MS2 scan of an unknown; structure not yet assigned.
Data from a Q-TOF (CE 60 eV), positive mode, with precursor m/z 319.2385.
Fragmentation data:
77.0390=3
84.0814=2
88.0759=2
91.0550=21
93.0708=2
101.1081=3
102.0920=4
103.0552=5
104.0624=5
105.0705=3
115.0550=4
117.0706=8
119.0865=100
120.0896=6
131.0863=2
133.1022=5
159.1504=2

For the [M+H]+ case the neutral comes to 319.2385 - 1.0073 = 318.2312 Da.
Exam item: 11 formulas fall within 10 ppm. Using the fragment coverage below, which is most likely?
C19H30N2O2 +1.6 ppm, 94%
C12H27FN8O +6.4 ppm, 11%
C15H26N8 +10.0 ppm, 89%
Only C19H30N2O2 explains m/z 102.0920, assigning it to C5H12NO+; C15H26N8 does not.
Best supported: C19H30N2O2, mass error +1.6 ppm, RDBE 6.
Annotated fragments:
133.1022 C10H13+, loss of C9H18N2O2
119.0865 C9H11+, loss of C10H20N2O2
117.0706 C9H9+, loss of C10H22N2O2
115.0550 C9H7+, loss of C10H24N2O2
104.0624 C8H8+, loss of C11H23N2O2
103.0552 C8H7+, loss of C11H24N2O2
102.0920 C5H12NO+, loss of C14H19NO
91.0550 C7H7+, loss of C12H24N2O2; benzyl/tropylium
Q: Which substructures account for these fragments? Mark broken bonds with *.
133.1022 *CCc1ccc(C)cc1C
119.0865 *Cc1ccc(C)cc1C
117.0706 *Cc1ccc(C)cc1C
104.0624 *c1ccc(C)cc1C
We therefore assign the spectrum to Cc1ccc(CCC(=O)N2CCCN(C(C)CO)CC2)c(C)c1, a compound of formula C19H30N2O2.
